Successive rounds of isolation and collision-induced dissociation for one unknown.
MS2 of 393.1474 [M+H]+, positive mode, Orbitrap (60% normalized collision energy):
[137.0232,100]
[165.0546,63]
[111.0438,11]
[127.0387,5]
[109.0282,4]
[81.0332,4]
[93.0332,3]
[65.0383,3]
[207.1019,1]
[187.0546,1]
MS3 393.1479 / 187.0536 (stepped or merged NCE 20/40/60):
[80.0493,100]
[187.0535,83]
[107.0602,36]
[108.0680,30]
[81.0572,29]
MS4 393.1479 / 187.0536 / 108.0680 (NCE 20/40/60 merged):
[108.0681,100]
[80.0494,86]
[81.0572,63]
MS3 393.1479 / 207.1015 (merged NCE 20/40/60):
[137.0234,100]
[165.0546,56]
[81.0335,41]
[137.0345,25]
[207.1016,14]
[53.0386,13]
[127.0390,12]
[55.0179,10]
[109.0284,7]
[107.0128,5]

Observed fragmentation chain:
C19H25N2O5S+, minus C12H14O3 gives C7H11N2O2S+, minus CH3O2S gives C6H8N2+
C19H25N2O5S+, minus C7H10N2O2S gives C12H15O3+
1. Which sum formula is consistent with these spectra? C19H24N2O5S
2. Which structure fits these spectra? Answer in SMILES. CCCOc1ccc(C(=O)Nc2cccc(NS(C)(=O)=O)c2)cc1OCC
